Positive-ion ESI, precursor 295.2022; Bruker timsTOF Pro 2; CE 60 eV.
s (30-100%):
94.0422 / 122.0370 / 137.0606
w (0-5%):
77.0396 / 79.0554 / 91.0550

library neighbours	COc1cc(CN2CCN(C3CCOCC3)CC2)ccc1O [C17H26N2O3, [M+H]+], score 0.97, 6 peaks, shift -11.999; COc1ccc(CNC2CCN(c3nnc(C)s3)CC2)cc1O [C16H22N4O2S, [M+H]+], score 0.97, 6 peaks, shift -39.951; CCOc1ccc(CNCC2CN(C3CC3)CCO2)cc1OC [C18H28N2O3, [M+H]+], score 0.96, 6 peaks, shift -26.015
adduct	[M+H]+
candidate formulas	C16H26N2O3 (+2.0 ppm), C14H23FN6 (-6.5 ppm), C16H26F4 (-7.3 ppm); 13 CHNOPSFCl formulas within 10 ppm
formula	C16H26N2O3
fragments	137.0606 C8H9O2+, 122.0370 C7H6O2+, 94.0422 C6H6O+, 91.0550 C7H7+, 77.0396 C6H5+
groups	methoxy; secondary amine; tertiary amine; benzene ring; morpholine
smiles	CCOc1ccc(CNCC2CN(C)CCO2)cc1OC
name	[(4-ethoxy-3-methoxyphenyl)methyl][(4-methylmorpholin-2-yl)methyl]amine
